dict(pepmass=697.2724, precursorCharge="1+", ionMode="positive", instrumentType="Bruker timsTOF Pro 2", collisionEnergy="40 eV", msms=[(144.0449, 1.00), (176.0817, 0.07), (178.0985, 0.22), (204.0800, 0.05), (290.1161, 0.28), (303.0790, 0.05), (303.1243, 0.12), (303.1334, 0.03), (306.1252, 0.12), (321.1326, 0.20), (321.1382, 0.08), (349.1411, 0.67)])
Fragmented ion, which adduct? [2M+H]+
MolecularFormula: C18H16N6O2
Substructures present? amide, methoxy, benzene ring, indole
Best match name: N-[4-methoxy-3-(5-methyl-1H-1,2,3,4-tetrazol-1-yl)phenyl]-1H-indole-6-carboxamide
Any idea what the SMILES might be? COc1ccc(NC(=O)c2ccc3cc[nH]c3c2)cc1-n1nnnc1C
